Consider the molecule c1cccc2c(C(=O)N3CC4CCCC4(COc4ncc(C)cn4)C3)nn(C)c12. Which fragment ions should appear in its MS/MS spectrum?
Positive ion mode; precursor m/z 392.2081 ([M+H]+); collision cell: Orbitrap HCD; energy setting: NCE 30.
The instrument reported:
107.0853	3.4 [C8H11+]
111.0550	4.4 [C5H7N2O+]
159.0550	100.0 [C9H7N2O+]
176.0822	5.2 [C9H10N3O+]
177.0661	4.2
188.0816	6.2 [C10H10N3O+]
282.1608	23.1 [C17H20N3O+]
